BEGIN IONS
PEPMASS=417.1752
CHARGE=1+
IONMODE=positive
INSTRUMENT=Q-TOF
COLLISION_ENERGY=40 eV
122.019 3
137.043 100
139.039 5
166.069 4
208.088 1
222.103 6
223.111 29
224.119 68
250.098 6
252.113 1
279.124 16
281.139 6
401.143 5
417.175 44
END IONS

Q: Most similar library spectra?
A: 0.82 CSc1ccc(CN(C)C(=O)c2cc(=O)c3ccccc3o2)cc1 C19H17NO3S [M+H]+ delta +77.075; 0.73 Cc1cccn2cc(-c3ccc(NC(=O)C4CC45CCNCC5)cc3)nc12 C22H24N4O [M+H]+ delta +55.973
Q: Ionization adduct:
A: [M+H]+
Q: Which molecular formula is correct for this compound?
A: C24H24N4OS
Q: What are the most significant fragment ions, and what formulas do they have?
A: 401.143 C23H21N4OS+, 281.139 C16H17N4O+, 279.124 C16H15N4O+, 250.098 C15H12N3O+, 224.119 C14H14N3+, 222.103 C14H12N3+, 166.069 C9H12NS+, 137.043 C8H9S+
Q: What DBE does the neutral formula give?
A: 15
Q: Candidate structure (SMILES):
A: c1ccccc1-c1cc(C(=O)N(C)Cc2ccc(SC)cc2)c2c(C)nn(C)c2n1
